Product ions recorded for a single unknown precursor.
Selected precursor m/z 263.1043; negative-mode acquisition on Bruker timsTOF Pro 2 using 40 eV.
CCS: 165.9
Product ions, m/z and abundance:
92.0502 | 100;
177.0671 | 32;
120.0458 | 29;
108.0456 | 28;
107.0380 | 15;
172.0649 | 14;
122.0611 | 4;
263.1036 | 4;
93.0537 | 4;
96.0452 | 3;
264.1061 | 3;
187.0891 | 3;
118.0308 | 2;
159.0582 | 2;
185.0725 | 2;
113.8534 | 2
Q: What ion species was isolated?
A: [M-H]-
Q: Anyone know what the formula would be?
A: C13H16N2O4
Q: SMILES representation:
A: COc1nc(C)ccc1C(=O)NC1CC(C(=O)O)C1
